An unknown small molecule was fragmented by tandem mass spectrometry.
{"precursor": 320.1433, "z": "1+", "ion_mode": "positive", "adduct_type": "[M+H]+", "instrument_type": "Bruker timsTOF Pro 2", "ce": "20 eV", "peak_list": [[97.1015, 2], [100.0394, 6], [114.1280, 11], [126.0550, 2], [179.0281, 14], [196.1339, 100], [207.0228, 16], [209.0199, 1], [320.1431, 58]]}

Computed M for [M+H]+: 320.1433 - 1.0073 = 319.1360
Even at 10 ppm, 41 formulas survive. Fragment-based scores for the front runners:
C16H21N3O2S +1.8 ppm, 99%
C15H23ClFNO3 +3.1 ppm, 99%
C14H23FNO4P +3.6 ppm, 99%
Result: C16H21N3O2S (+1.8 ppm, RDBE 8). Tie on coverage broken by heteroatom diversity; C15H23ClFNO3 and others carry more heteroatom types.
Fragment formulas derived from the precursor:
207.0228 C9H7N2O2S+, loss of C7H15N
179.0281 C8H7N2OS+, loss of C8H15NO
114.1280 C7H16N+, loss of C9H6N2O2S
The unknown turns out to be 1-[(2R,6S)-2,6-dimethylpiperidin-1-yl]-3-[3-(thiophen-3-yl)-1,2,4-oxadiazol-5-yl]propan-1-one; its formula is C16H21N3O2S and its SMILES is CC1CCCC(C)N1C(=O)CCc1nc(-c2ccsc2)no1.
